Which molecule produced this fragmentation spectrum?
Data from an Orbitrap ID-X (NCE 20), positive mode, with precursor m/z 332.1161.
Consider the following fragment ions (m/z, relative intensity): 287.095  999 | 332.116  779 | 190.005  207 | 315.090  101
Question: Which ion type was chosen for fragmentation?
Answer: [M+H]+
Question: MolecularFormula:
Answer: C17H18ClN3O2
Question: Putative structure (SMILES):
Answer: NC(=O)C1(NC(=O)c2ccc(Cl)c3ncccc23)CCCCC1
Question: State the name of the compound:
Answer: N-(1-carbamoylcyclohexyl)-8-chloroquinoline-5-carboxamide
